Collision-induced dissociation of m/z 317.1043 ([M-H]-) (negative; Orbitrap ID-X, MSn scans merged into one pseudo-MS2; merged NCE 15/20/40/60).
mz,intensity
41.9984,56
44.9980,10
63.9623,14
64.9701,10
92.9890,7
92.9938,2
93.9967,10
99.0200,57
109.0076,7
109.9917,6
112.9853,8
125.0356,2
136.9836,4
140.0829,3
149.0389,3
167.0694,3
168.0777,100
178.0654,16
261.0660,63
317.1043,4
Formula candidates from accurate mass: C10H18N6O4S (+1.7 ppm), C8H20F2N6OS2 (+2.4 ppm), C8H20FN4O6P (+3.5 ppm); 32 CHNOPSFCl formulas within 5 ppm. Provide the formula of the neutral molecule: C10H18N6O4S. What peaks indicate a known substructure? 41.9984 = cyanate. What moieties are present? amide, sulfonamide, piperazine. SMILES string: CNS(=O)(=O)N1CCN(C(=O)Cn2ncn(C)c2=O)CC1.
